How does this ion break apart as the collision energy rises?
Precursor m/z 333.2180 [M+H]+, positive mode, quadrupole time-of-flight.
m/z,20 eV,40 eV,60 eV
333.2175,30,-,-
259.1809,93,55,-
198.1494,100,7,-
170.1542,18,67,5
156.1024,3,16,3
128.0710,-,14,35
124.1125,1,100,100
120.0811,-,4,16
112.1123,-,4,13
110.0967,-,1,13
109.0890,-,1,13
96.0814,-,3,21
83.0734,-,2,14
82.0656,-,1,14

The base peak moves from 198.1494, C11H20NO2+, at the lowest energy to 124.1125, C8H14N+, at the highest.
1. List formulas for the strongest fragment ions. 259.1809 C16H23N2O+, 198.1494 C11H20NO2+, 170.1542 C10H20NO+, 156.1024 C8H14NO2+, 124.1125 C8H14N+, 120.0811 C8H10N+, 112.1123 C7H14N+, 110.0967 C7H12N+
2. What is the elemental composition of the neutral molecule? C19H28N2O3
3. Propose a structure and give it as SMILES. CCCC1(C(=O)OCC)CCCN1CC(=O)Nc1ccccc1C
